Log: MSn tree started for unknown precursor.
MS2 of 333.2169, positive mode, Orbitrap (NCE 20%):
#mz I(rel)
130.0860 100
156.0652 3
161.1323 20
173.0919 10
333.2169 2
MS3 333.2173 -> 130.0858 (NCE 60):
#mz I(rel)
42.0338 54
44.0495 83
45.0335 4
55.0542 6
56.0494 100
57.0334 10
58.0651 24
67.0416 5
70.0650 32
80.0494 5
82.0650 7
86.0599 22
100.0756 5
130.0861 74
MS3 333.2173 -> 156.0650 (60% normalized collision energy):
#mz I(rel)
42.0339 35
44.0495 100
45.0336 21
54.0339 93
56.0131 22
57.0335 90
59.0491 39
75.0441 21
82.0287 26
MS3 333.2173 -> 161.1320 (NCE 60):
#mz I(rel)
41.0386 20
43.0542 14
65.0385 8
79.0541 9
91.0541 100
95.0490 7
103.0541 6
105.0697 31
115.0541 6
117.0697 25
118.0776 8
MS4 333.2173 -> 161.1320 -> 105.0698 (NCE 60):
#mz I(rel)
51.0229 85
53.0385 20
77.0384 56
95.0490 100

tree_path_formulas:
C19H29N2O3+ -(C13H17NO)-> C6H12NO2+
C19H29N2O3+ -(C12H19N)-> C7H10NO3+
C19H29N2O3+ -(C7H12N2O3)-> C12H17+ -(C4H8)-> C8H9+
adduct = [M+H]+
formula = C19H28N2O3
smiles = CCC(NC(=O)N1CC2COCC(C1)O2)c1ccc(C(C)C)cc1
